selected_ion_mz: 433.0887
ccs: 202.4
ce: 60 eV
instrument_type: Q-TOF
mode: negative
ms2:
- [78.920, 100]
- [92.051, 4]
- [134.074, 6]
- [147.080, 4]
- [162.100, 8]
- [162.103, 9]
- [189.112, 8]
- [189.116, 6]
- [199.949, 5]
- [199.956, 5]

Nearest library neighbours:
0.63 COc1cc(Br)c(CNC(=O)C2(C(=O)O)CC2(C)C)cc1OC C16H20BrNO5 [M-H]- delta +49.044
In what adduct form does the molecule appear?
[M-H]-
Formula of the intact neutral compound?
C19H23BrN4O3
Which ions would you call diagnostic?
78.920 = bromide
Please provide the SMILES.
COc1cc(C(=O)N2CCC(c3n[nH]c(C4CC4)n3)CC2)cc(OC)c1Br
